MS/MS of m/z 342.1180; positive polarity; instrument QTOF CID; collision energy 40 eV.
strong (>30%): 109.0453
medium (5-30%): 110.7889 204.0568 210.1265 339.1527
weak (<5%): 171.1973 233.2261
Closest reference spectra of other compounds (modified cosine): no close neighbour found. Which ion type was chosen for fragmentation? [M+NH4]+. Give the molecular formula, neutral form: C16H17FO4S. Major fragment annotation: 109.0453 C7H6F+. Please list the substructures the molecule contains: sulfone, methoxy, benzene ring, aryl fluoride. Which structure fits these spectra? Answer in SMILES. O(C)c1cc(C)c(S(=O)(=O)Cc2ccccc2F)cc1OC.
